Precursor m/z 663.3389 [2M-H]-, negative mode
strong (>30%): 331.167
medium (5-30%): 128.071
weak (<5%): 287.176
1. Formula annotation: C18H24N2O4
2. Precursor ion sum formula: C36H47N4O8-
3. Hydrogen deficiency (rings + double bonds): 8
4. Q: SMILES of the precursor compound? CCc1ccccc1C(=O)N(C)CC(=O)N1CCC(C(=O)O)CC1
5. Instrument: Bruker timsTOF Pro 2
6. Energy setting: 40 eV
7. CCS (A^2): 265.2
